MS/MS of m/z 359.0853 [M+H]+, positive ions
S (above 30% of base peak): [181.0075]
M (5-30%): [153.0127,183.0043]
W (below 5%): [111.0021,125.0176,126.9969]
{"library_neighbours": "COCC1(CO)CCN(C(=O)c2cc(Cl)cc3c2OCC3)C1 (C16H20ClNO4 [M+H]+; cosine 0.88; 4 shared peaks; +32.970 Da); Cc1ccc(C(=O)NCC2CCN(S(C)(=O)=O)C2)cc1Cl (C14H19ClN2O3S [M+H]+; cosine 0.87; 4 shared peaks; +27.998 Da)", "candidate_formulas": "C21H14N2O2S (+1.2 ppm), C10H14ClF3N6O3 (+3.4 ppm), C12H21Cl2FN4OS (-4.7 ppm), C17H20ClFO3S (-7.1 ppm), C13H15FN4O5S (+9.2 ppm); 136 CHNOPSFCl formulas within 10 ppm", "formula": "C21H14N2O2S", "smiles": "O=C1C2C3c4ccccc4C(c4ccccc43)C2C(=O)N1c1nccs1", "instrument": "Bruker timsTOF Pro 2", "collision_energy": "40 eV", "ccs": "176.7"}
